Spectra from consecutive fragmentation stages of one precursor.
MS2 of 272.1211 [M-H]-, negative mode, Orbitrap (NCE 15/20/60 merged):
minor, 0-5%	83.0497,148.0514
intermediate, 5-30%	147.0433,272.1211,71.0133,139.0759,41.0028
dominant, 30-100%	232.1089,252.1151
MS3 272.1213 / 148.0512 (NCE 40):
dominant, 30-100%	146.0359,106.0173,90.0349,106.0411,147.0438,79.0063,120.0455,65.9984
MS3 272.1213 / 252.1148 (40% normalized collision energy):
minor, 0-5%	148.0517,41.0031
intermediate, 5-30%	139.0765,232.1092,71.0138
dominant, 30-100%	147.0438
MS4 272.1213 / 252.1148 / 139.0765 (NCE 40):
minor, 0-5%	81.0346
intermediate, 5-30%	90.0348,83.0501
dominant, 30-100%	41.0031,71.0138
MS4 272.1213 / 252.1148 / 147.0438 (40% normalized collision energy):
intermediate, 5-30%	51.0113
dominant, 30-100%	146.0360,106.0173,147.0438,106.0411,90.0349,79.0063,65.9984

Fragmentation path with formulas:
C12H16F2N3O2-, minus C5H10F2O gives C7H6N3O-
C12H16F2N3O2-, minus FH gives C12H15FN3O2-, minus C5H10FO gives C7H5N3O-
{"formula": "C12H17F2N3O2", "smiles": "Cc1[nH]nc(C(F)F)c1NC(=O)CC1CCOCC1"}
